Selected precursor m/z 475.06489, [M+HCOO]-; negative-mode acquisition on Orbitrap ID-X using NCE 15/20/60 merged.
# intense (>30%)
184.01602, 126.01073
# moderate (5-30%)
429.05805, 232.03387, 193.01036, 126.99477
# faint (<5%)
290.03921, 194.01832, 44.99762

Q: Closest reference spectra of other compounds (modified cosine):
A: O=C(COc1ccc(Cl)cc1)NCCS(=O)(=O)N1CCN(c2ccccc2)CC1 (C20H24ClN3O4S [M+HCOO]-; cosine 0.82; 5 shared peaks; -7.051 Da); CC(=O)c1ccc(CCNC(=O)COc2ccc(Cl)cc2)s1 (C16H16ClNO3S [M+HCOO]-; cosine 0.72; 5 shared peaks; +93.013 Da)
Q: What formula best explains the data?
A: C20H16ClFN4O2S
Q: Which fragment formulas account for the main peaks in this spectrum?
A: 429.05805 C20H15ClFN4O2S-
Q: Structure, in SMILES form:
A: O=C(COc1ccc(Cl)cc1)NCCc1csc2nc(-c3ccc(F)cc3)nn12
